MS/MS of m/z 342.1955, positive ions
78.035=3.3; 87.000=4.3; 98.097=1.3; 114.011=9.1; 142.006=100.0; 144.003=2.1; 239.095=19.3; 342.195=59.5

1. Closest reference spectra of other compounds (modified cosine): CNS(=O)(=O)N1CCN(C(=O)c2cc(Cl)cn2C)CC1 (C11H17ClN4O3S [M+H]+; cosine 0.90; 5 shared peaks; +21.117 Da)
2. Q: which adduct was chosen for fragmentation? [M+H]+
3. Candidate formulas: C13H29FN3O4P (+0.7 ppm), C10H28ClN9S (+1.6 ppm), C17H28ClN3O2 (+3.6 ppm), C18H23N5O2 (+8.9 ppm); 30 CHNOPSFCl formulas within 10 ppm
4. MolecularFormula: C17H28ClN3O2
5. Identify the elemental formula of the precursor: C17H29ClN3O2+
6. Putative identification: 2-({[1-(4-chloro-1-methyl-1H-pyrrole-2-carbonyl)piperidin-4-yl]methyl}(propan-2-yl)amino)ethan-1-ol
7. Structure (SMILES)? CC(C)N(CCO)CC1CCN(C(=O)c2cc(Cl)cn2C)CC1
8. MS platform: Bruker timsTOF Pro 2
9. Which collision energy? 20/40/60 eV combined
